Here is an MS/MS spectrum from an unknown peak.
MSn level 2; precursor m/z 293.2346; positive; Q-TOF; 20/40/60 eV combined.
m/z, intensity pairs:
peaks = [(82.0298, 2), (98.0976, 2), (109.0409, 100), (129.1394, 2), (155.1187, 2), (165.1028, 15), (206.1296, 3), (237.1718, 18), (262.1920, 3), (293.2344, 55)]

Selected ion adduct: [M+H]+
Calc. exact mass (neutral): 292.2263
Precursor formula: C16H29N4O+
Top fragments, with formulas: 262.1920 C15H24N3O+, 237.1718 C12H21N4O+, 206.1296 C11H16N3O+, 165.1028 C9H13N2O+, 109.0409 C5H5N2O+
m/z 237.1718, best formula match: C12H21N4O+
Write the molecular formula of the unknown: C16H28N4O
Index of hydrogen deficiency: 5
Substructure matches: amide; secondary amine; piperidine; pyrazole
Elucidated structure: c1(C)c(C(=O)N2CCCC(CNC)C2)cnn1C(C)(C)C
